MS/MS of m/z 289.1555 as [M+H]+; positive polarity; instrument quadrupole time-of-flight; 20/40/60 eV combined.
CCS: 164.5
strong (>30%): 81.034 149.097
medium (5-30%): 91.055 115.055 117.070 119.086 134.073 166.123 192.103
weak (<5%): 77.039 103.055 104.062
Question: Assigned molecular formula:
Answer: C16H20N2O3
Question: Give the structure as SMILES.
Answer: COc1ccc(C)cc1CCNC(=O)NCc1ccco1
